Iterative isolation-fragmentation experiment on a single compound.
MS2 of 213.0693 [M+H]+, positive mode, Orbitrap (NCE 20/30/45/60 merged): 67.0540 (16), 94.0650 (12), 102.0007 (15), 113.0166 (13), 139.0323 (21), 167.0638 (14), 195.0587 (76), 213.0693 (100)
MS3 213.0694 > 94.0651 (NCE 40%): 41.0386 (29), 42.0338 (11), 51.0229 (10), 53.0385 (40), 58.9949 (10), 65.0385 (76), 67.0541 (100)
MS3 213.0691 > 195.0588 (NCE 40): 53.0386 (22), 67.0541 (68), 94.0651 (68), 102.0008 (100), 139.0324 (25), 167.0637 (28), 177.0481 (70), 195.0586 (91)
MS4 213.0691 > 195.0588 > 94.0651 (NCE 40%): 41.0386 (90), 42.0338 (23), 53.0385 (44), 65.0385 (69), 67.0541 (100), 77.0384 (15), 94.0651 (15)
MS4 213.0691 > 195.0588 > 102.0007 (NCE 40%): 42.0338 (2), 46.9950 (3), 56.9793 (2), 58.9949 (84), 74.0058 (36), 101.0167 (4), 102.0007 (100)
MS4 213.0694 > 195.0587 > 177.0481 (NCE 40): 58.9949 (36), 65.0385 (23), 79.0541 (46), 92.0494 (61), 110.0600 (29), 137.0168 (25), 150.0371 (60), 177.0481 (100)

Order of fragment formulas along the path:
C9H13N2O2S+ -(C3H5NO2S)-> C6H8N+
C9H13N2O2S+ -(H2O)-> C9H11N2OS+ -(C3H3NOS)-> C6H8N+
C9H13N2O2S+ -(H2O)-> C9H11N2OS+ -(H2O)-> C9H9N2S+
1. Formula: C9H12N2O2S
2. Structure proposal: O=C(O)C1CCCN(c2nccs2)C1
